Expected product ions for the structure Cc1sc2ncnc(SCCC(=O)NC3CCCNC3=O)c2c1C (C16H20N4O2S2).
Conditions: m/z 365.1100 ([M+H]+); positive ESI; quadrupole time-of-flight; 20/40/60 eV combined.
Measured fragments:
# peak_mz,Height
70.0651,12
98.0601,8
99.0922,4
115.0870,10
123.0920,14
127.0873,15
138.0372,2
151.0871,27
163.0328,11
169.0977,100
197.0208,32
199.0163,4
251.0308,8
365.1103,5
